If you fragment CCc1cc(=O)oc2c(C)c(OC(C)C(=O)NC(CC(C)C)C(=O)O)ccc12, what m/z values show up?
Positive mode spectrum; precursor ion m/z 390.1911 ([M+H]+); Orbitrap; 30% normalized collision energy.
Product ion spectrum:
m/z	Height	annotation
56.049	2.6	C3H6N+
86.096	67.9	C5H12N+
112.112	14.6	C7H14N+
131.058	2.6	C5H9NO3+
132.102	3.9	C6H14NO2+
158.118	3.3	C8H16NO2+
175.076	2.2	C11H11O2+
203.071	3.9	C12H11O3+
203.107	4.0	C13H15O2+
205.086	27.0	C12H13O3+
231.102	100.0	C14H15O3+
344.186	4.9	C20H26NO4+
